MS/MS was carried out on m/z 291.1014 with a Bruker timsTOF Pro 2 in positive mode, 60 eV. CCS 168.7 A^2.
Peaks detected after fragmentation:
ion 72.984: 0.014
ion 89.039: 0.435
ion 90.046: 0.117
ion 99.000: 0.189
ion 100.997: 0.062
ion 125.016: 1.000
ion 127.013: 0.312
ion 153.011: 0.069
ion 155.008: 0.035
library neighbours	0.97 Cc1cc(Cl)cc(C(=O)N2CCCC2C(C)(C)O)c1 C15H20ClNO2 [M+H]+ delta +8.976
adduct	[M+H]+
formula	C14H15ClN4O
fragments	153.011 C8H6ClO+, 125.016 C7H6Cl+, 90.046 C7H6+, 89.039 C7H5+
smiles	Cc1cc(Cl)cc(C(=O)N2CCC(c3nnc[nH]3)C2)c1
